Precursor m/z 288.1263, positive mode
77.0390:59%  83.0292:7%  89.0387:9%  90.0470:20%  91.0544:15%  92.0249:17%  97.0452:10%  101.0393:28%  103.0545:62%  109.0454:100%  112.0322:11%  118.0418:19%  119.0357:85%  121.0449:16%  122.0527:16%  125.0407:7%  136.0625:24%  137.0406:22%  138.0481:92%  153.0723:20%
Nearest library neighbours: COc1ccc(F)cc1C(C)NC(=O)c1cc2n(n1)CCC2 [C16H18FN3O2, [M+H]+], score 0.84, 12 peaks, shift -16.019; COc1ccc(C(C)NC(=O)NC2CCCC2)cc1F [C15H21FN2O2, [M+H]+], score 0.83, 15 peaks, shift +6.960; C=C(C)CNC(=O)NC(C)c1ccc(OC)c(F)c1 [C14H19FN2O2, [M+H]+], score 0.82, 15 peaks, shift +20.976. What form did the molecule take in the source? [M+H]+. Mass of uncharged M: 287.1182. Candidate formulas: C14H14FN5O (+2.7 ppm), C9H14F5N5 (+7.3 ppm), C11H18FN5OS (-9.0 ppm); 28 CHNOPSFCl formulas within 10 ppm. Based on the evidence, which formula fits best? C14H14FN5O. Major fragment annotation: 153.0723 C9H10FO+; 137.0406 C8H6FO+; 122.0527 C8H7F+; 121.0449 C8H6F+; 119.0357 C5H3N4+; 109.0454 C7H6F+; 103.0545 C8H7+; 77.0390 C6H5+. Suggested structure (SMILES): COc1ccc(C(C)Nc2ncnc3nc[nH]c23)cc1F. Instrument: Bruker timsTOF Pro 2. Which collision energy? 60 eV. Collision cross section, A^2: 163.6.
